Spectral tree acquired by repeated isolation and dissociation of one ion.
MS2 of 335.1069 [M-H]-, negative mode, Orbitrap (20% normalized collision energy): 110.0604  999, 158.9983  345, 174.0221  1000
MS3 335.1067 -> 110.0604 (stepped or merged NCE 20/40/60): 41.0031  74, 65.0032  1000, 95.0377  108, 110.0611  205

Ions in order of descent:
C16H19N2O4S- -(C10H11NO3S)-> C6H8NO-
Question: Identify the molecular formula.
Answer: C16H20N2O4S
Question: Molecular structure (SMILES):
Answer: CN(C)S(=O)(=O)c1ccc(C(=O)NCCCc2ccccc2)o1
